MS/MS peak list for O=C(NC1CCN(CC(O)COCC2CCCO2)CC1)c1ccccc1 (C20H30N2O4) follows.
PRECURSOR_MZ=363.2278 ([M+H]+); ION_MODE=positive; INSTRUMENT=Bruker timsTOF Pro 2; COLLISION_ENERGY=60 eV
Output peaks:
70.065 [9] 77.039 [48] 98.098 [31] 105.034 [100] 122.098 [5] 174.092 [11]
